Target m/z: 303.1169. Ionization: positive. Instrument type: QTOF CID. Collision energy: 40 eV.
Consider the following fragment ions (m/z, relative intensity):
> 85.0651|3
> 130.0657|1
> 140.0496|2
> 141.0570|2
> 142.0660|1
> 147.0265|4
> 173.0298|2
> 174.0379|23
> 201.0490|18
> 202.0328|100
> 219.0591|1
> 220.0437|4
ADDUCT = [M+H]+
FORMULA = C16H18N2O2S
SMILES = Cc1ccccc1-c1nc(C(=O)NC2(C)CCOC2)cs1
